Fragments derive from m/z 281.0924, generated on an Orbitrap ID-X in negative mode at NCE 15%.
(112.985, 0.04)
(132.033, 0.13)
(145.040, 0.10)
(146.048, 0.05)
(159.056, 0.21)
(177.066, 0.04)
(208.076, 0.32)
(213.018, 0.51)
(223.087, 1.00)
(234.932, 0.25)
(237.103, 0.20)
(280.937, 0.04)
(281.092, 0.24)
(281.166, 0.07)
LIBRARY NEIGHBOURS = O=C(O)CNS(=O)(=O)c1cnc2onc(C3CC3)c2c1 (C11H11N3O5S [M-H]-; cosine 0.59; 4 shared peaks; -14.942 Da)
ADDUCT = [M-H]-
CANDIDATE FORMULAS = C11H15ClN6O (+0.3 ppm), C11H14F4N2O2 (+1.9 ppm), C11H23ClN2S2 (+2.0 ppm), C16H14N2O3 (-2.7 ppm); 15 CHNOPSFCl formulas within 5 ppm
FORMULA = C16H14N2O3
FRAGMENTS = 223.087 C14H11N2O-; 208.076 C14H10NO-; 159.056 C9H7N2O-
